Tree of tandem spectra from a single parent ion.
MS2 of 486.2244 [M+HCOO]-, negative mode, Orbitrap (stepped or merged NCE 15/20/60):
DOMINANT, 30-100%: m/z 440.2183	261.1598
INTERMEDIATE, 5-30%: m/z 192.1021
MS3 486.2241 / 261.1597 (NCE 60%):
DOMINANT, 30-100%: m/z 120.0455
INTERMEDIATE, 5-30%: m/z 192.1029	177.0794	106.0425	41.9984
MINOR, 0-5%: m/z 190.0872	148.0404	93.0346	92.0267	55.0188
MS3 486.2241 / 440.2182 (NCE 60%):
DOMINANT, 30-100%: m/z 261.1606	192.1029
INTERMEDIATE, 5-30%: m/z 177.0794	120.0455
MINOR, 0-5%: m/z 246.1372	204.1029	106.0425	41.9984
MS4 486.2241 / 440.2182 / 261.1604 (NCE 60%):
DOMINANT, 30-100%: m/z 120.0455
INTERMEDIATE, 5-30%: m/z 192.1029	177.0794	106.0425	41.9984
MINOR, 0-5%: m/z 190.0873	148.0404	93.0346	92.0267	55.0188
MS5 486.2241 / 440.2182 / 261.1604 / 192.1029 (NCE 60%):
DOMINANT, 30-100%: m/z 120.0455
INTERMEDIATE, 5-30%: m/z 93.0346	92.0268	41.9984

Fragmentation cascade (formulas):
C25H32N3O7-, minus C10H11NO5 gives C15H21N2O2-
C25H32N3O7-, minus CH2O2 gives C24H30N3O5-, minus C9H9NO3 gives C15H21N2O2-, minus C4H7N gives C11H14NO2-
formula: C24H31N3O5
smiles: COc1cccc(CNC(=O)C2(C)CCCN(C(=O)Nc3cc(OC)cc(OC)c3)C2)c1
name: N1-(3,5-DIMETHOXYPHENYL)-N3-[(3-METHOXYPHENYL)METHYL]-3-METHYLPIPERIDINE-1,3-DICARBOXAMIDE
